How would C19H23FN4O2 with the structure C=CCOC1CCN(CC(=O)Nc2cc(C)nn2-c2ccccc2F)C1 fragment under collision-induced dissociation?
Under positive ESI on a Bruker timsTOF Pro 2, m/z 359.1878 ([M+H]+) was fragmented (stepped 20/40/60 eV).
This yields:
359.189 733 C19H24FN4O2+
301.147 43 C16H18FN4O+
204.094 26 C11H11FN3+
171.150 29
154.123 32
140.108 999 C8H14NO+
98.061 51 C5H8NO+
84.082 226 C5H10N+
82.066 126 C5H8N+
Collision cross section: 184.4
